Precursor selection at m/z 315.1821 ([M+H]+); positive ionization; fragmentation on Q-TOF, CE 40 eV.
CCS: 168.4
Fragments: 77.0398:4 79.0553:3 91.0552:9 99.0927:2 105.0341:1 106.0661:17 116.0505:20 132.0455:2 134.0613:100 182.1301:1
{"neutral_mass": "314.1743", "precursor_ion": "C17H23N4O2+", "fragments": "134.0613 C8H8NO+, 116.0505 C8H6N+, 106.0661 C7H8N+, 91.0552 C7H7+, 79.0553 C6H7+, 77.0398 C6H5+", "diagnostic_ions": "77.0398 = phenyl", "formula": "C17H22N4O2", "rdbe": "9", "groups": "amide; tertiary amine; aniline nitrogen; benzene ring; piperazine", "smiles": "CNc1ccccc1C(=O)N1CCN(Cc2cc(C)on2)CC1"}
